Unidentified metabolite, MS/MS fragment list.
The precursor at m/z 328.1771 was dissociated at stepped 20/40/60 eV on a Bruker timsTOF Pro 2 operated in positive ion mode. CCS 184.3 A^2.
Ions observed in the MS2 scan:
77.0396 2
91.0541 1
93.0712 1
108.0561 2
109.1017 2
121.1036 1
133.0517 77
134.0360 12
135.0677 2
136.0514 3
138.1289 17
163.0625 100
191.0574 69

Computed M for [M+H-H2O]+: 328.1771 + 17.0033 = 345.1804
Q: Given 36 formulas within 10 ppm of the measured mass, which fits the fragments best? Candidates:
C17H23N5O3 +0.9 ppm, 100%
C14H24FN5O4 -2.4 ppm, 100%
C12H24ClN9O +3.3 ppm, 100%
C11H24N9O2P +3.9 ppm, 100%
C15H28N3O4P -3.9 ppm, 100%
Rather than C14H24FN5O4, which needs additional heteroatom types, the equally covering C17H23N5O3 is selected (+0.9 ppm, RDBE 9).
Peak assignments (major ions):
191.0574 C8H7N4O2+, loss of C9H15N
163.0625 C7H7N4O+, loss of C10H15NO
138.1289 C9H16N+, loss of C8H6N4O2
134.0360 C6H4N3O+, loss of C11H18N2O
133.0517 C6H5N4+, loss of C11H17NO2
Assigned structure c12ncn(CC(=O)N3CCC(O)(C4CCC4)CC3)c(=O)c1cnn2C; molecular formula C17H23N5O3.
